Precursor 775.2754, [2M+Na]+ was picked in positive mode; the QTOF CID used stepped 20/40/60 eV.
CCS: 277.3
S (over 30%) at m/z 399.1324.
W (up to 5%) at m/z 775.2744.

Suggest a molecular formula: C22H20N2O4
